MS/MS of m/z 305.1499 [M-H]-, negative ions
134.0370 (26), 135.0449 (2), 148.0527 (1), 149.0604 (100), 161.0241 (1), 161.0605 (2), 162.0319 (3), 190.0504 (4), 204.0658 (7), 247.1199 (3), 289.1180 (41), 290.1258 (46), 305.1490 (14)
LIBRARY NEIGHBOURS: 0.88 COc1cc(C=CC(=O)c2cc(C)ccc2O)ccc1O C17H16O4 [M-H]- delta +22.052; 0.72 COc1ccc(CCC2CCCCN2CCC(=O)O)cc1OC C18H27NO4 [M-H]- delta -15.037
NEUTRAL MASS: 306.1580
FORMULA: C16H22N2O4
FRAGMENTS: 290.1258 C15H18N2O4-; 289.1180 C15H17N2O4-; 247.1199 C14H17NO3-; 204.0658 C11H10NO3-; 190.0504 C10H8NO3-; 162.0319 C9H6O3-; 149.0604 C9H9O2-; 134.0370 C8H6O2-
NEUTRAL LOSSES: CH3 (a methyl radical) to 290.1258
CLASS: Hydroxycinnamic acids and derivatives
SMILES: O=C(C=Cc1ccc(O)c(OC)c1)NCCCCNC(C)=O
INSTRUMENT: Orbitrap ID-X
COLLISION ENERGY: NCE 30%
